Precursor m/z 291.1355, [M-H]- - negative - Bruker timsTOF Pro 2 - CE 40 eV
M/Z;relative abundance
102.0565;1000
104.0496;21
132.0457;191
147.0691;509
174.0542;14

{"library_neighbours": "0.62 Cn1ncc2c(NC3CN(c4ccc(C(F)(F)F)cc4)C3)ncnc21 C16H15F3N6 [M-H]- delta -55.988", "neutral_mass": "292.1423", "formula": "C15H20N2O4", "smiles": "COC(=O)C(C)(C)NC(=O)Cc1ccc(NC(C)=O)cc1"}
